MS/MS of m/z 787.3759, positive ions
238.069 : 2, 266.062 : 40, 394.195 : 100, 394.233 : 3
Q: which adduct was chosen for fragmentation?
[2M+H]+
Give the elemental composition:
C23H24FN3O2
Deduce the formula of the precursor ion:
C46H49F2N6O4+
Instrument:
Bruker timsTOF Pro 2
Energy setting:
20/40/60 eV combined
CCS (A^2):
273.0
